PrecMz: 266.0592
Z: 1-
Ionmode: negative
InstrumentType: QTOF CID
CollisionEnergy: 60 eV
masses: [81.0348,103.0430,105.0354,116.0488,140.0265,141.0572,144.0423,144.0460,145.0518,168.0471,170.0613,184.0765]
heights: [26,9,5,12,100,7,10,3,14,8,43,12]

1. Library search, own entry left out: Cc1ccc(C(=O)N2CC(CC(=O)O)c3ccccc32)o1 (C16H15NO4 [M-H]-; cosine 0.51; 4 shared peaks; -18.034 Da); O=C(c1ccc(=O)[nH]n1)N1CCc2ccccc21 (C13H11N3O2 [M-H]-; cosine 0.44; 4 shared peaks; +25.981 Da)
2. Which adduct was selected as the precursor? [M-H]-
3. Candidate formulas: C13H14ClNO3 (+1.0 ppm), C12H6FN7 (-1.5 ppm), C11H16ClF2NS (+1.8 ppm), C9H7F2N7O (-5.8 ppm); 26 CHNOPSFCl formulas within 10 ppm
4. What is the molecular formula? C13H14ClNO3
5. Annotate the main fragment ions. 184.0765 C12H10NO-, 170.0613 C11H8NO-, 140.0265 C7H7ClN-, 103.0430 C7H5N-, 81.0348 C5H5O-
6. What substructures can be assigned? carboxylic acid; amide; benzene ring; aryl chloride
7. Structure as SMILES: Cc1ccc(NC(=O)C2(C(=O)O)CC2C)cc1Cl
